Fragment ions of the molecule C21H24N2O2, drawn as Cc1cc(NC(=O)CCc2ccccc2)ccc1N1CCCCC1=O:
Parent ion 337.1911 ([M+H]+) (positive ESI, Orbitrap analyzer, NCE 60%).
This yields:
strong (>30%): 105.0694 [C8H9+] 106.0646 [C7H8N+] 205.1332 [C12H17N2O+]
medium (5-30%): 91.0538 [C7H7+]
